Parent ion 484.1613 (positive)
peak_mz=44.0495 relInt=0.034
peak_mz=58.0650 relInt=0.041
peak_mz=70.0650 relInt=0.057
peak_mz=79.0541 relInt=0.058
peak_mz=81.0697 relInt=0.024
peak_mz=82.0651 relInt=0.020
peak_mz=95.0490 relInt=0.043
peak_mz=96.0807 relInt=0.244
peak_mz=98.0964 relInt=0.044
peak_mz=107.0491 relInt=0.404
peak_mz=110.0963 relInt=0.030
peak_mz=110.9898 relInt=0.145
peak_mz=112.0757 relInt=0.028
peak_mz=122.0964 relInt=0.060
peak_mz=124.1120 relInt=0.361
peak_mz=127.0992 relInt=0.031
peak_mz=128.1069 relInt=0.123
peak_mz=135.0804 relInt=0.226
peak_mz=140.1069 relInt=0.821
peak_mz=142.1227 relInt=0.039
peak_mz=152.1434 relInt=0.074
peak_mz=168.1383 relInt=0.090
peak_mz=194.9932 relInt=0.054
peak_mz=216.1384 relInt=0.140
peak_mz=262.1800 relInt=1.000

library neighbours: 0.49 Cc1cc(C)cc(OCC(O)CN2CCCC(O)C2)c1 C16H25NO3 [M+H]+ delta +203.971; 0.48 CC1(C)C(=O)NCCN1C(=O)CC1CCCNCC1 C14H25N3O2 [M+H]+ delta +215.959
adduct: [M]+
formula: C26H30NO4S2+
class: Organoheterocyclic compounds > Quinuclidines
groups: ester; alcohol; quaternary ammonium; benzene ring; piperidine; thiophene
name: Aclidinium
smiles: O=C(OC1C[N+]2(CCCOc3ccccc3)CCC1CC2)C(O)(c1cccs1)c1cccs1
instrument: Orbitrap ID-X
collision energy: NCE 60
